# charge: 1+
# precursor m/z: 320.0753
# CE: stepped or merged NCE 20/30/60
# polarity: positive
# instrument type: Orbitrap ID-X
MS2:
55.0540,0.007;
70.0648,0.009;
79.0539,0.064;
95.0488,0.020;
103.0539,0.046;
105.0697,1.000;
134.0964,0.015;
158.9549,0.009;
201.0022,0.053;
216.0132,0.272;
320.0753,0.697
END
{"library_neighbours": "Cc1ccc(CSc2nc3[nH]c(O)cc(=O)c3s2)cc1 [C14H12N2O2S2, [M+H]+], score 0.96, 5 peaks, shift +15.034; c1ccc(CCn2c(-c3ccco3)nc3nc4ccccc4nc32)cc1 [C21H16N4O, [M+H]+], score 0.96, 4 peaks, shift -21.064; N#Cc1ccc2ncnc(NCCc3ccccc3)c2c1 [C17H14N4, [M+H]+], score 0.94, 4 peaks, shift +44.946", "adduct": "[M+H]+", "neutral_mass": "319.0684", "formula": "C15H18BrN3", "smiles": "CC(c1ccccc1)N1CC(Cn2cc(Br)cn2)C1"}
